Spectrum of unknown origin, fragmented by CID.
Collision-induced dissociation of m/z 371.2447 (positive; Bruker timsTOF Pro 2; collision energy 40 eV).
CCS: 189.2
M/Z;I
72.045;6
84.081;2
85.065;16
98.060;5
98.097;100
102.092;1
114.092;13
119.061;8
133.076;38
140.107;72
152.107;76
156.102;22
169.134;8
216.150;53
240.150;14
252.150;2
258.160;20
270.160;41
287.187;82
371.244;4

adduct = [M+H]+
formula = C21H30N4O2
smiles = CC(C)CC(=O)NCCC(=O)N1CCCC(Cn2cnc3ccccc32)C1
